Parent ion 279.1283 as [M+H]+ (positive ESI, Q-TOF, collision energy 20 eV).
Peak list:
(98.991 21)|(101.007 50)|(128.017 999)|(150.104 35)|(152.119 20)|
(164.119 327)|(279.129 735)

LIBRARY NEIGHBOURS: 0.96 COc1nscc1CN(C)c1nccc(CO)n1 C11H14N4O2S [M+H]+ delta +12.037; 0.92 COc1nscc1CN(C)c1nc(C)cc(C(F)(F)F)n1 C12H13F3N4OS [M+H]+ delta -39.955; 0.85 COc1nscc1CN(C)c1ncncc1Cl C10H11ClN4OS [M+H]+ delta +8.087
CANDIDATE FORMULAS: C13H18N4OS (+3.2 ppm), C9H18N4O6 (-5.8 ppm), C12H22O5S (+8.0 ppm); 22 CHNOPSFCl formulas within 10 ppm
FORMULA: C13H18N4OS
FRAGMENTS: 164.119 C9H14N3+; 150.104 C8H12N3+; 128.017 C5H6NOS+
SMILES: CCc1cc(C)nc(N(C)Cc2csnc2OC)n1
